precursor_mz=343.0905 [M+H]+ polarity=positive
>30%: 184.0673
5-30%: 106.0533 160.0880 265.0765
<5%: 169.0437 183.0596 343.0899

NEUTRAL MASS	342.0820
FORMULA	C13H18N4O3S2
FRAGMENTS	184.0673 C8H12N2OS+
RDBE	7
GROUPS	aniline nitrogen; sulfonamide; benzene ring; imidazole
SMILES	Cc1nc(S(=O)(=O)Nc2ccc(N=S(C)(C)=O)cc2)cn1C
NAME	N-(4-{[dimethyl(oxo)-lambda6-sulfanylidene]amino}phenyl)-1,2-dimethyl-1H-imidazole-4-sulfonamide
INSTRUMENT	Bruker timsTOF Pro 2
COLLISION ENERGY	20 eV
